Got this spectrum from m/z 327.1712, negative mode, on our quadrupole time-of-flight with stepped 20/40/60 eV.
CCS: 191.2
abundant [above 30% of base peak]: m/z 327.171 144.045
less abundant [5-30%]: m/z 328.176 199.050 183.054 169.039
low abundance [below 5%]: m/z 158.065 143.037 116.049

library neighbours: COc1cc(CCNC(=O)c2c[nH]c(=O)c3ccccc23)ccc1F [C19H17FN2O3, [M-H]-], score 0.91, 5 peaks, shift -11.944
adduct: [M-H]-
formula: C19H24N2O3
rdbe: 9
groups: amide; alcohol; benzene ring; pyridine
smiles: c1[nH]c(=O)c2ccccc2c1C(=O)NCC1(O)CCCC(C)(C)C1
